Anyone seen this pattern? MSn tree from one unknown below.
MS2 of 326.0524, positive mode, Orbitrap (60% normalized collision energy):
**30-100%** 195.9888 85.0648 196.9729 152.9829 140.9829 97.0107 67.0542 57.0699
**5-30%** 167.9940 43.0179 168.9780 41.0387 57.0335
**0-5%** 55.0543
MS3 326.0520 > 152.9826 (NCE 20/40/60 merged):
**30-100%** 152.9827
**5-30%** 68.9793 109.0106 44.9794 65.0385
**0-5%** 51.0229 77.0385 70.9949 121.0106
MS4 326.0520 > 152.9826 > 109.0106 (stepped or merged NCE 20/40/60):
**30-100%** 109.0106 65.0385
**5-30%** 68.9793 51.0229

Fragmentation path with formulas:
C14H16NO4S2+ -(C7H11NO4)-> C7H5S2+ -(CS)-> C6H5S+
- What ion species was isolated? [M+H]+
- Which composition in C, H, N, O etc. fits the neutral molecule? C14H15NO4S2
- Structure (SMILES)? O=C(O)c1sc2ccsc2c1CNC(=O)C1CCCCO1
